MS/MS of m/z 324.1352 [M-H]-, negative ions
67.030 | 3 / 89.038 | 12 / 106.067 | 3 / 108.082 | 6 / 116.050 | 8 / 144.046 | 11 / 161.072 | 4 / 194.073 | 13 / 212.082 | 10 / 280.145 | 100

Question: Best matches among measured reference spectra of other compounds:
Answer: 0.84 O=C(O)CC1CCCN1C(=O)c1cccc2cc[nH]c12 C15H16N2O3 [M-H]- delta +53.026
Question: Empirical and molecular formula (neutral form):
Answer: C18H19N3O3
Question: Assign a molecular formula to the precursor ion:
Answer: C18H18N3O3-
Question: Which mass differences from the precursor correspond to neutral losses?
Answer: CO2 (carbon dioxide) to 280.145
Question: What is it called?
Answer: 2-(1-cyclopentyl-1H-pyrazole-5-carbonyl)-2,3-dihydro-1H-isoindole-5-carboxylic acid
Question: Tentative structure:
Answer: O=C(O)c1ccc2c(c1)CN(C(=O)c1ccnn1C1CCCC1)C2
Question: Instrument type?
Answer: Bruker timsTOF Pro 2
Question: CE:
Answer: 40 eV
Question: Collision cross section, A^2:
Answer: 213.2
